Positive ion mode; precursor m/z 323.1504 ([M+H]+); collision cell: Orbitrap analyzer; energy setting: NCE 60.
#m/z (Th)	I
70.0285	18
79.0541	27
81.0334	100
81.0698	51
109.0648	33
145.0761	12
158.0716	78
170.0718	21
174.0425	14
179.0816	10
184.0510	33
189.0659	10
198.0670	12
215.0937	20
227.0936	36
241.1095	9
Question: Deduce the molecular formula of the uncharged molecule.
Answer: C18H18N4O2
Question: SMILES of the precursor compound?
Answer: CC(Cc1ccco1)N1CC(O)=C(c2nc3ccccc3[nH]2)C1=N
Question: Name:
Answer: 4-(1H-benzimidazol-2-yl)-1-[1-(furan-2-yl)propan-2-yl]-5-imino-2,5-dihydro-1H-pyrrol-3-ol
